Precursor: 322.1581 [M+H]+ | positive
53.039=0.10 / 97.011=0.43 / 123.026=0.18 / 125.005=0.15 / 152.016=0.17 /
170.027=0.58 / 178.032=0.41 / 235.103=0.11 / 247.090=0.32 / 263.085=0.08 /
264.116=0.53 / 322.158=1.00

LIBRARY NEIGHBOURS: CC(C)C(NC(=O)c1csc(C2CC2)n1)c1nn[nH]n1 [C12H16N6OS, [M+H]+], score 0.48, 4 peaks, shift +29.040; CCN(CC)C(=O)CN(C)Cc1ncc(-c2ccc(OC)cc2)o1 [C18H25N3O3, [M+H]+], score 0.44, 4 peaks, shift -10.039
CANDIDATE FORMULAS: C15H25ClFNO3 (+0.4 ppm), C16H23N3O2S (-0.9 ppm), C16H20F5N (-2.4 ppm); 15 CHNOPSFCl formulas within 5 ppm
FORMULA: C16H23N3O2S
FRAGMENTS: 264.116 C13H18N3OS+, 263.085 C13H15N2O2S+, 247.090 C13H15N2OS+, 53.039 C4H5+
SMILES: CCCCCc1nc2sc3c(c2c(=O)n1N)CC(C)(C)OC3
INSTRUMENT: Orbitrap ID-X, MSn scans merged into one pseudo-MS2
COLLISION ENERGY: stepped or merged NCE 20/40/45/60
